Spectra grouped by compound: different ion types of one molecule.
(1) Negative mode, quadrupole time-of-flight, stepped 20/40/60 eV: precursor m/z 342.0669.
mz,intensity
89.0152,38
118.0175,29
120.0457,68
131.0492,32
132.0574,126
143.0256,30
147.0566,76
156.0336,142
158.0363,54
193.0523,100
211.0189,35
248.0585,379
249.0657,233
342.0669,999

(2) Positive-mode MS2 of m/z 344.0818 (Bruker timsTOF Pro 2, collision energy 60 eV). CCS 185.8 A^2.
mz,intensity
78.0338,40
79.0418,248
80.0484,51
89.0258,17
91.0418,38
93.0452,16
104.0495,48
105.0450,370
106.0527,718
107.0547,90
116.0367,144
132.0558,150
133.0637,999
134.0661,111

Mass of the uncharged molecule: 343.0742 from 342.0669 as [M-H]-; 343.0745 from 344.0818 as [M+H]+.
{"formula": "C15H13N5O3S", "fragments": "from the [M-H]- precursor, 211.0189 C8H7N2O3S-; 147.0566 C8H7N2O-; 132.0574 C7H6N3-; 89.0152 C5HN2-", "smiles": "O=S(=O)(Nc1cccc2[nH]ncc12)c1cnc2onc(CC)c2c1", "name": "3-ethyl-N-(1H-indazol-4-yl)-[1,2]oxazolo[5,4-b]pyridine-5-sulfonamide"}
